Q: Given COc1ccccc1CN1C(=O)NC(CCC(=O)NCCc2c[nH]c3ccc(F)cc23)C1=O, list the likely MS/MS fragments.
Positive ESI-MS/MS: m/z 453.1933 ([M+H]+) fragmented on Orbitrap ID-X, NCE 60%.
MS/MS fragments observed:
dominant (>30%):
91.0540 [C7H7+], 121.0647 [C8H9O+], 162.0714 [C10H9FN+]
intermediate (5-30%):
93.0697 [C7H9+], 109.0646 [C7H9O+], 119.0603 [C7H7N2+], 174.0716
minor (<5%):
65.0384 [C5H5+], 84.0442 [C4H6NO+], 107.0490 [C7H7O+]
